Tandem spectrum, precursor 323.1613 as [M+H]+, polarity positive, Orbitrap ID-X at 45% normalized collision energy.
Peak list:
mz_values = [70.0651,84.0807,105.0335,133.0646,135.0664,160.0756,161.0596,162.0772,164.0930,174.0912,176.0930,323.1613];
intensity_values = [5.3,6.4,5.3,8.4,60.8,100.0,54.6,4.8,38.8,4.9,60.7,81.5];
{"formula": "C17H18N6O", "smiles": "n1nc(C)n2ccnc(N3CC4CC(C3)c3cccc(=O)n3C4)c12"}
